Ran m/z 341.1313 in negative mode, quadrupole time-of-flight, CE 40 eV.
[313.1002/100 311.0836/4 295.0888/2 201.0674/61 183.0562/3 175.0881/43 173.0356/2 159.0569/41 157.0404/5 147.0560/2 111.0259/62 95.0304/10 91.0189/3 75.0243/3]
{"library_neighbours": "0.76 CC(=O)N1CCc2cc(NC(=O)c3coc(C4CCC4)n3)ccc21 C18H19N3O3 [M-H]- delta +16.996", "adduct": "[M-H]-", "candidate_formulas": "C11H21ClF2N6O2 (+0.9 ppm), C19H19FN2O3 (+1.8 ppm), C11H26N4O4S2 (-2.8 ppm), C14H20ClFN6O (+4.3 ppm); 65 CHNOPSFCl formulas within 10 ppm", "formula": "C19H19FN2O3", "precursor_ion": "C19H18FN2O3-", "fragments": "313.1002 C17H14FN2O3-; 201.0674 C11H9N2O2-; 175.0881 C10H11N2O-; 159.0569 C9H7N2O-; 111.0259 C6H4FO-", "neutral_losses": "C2H4 (ethylene) to 313.1002", "smiles": "CCOc1c(F)cccc1C(=O)Nc1ccc2c(c1)CCCC(=O)N2"}
